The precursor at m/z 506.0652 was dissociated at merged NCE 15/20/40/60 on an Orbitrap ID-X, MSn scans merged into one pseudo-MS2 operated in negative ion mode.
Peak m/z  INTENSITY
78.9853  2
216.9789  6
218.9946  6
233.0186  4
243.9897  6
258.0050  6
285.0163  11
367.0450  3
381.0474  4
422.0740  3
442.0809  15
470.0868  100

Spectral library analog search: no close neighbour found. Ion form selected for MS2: [M+Cl]-. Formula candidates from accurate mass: C17H19F2N7O3S2 (-0.2 ppm), C18H21F4NO7S (-3.6 ppm), C23H17N7OS2 (+4.7 ppm); 185 CHNOPSFCl formulas within 5 ppm. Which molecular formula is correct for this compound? C17H19F2N7O3S2. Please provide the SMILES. Cc1nc(NC(=O)NCCc2nnn(CCF)n2)sc1-c1ccc(S(C)(=O)=O)c(F)c1. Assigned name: NVP-QAV-572.
